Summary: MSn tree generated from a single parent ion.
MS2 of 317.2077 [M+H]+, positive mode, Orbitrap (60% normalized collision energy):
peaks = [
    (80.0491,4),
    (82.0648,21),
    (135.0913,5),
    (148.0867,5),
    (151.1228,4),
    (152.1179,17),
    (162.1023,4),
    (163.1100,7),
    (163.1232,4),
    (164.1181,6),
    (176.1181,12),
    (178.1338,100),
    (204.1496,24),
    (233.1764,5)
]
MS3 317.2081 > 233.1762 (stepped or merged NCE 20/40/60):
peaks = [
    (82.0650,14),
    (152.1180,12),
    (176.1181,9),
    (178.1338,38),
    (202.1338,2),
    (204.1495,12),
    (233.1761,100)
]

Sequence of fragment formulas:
C16H25N6O+ -(C3H4N2O)-> C13H21N4+
formula: C16H24N6O
smiles: CCc1c(C)nc(C)nc1N1CCN(Cc2nnc(C)o2)CC1
